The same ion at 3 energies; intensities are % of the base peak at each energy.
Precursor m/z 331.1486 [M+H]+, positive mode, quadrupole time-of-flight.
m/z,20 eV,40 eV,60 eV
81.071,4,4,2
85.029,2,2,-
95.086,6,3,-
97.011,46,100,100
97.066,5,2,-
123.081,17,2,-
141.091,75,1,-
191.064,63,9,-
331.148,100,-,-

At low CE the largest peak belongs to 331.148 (C18H23N2O2S+); by high CE, 97.011 (C5H5S+) is largest.
Q: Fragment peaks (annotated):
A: 191.064 C10H11N2S+, 141.091 C8H13O2+, 123.081 C8H11O+, 97.011 C5H5S+
Q: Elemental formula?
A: C18H22N2O2S
Q: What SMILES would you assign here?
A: C1(CCC(=O)N(Cc2ccsc2)c2cccnc2)CCCCO1
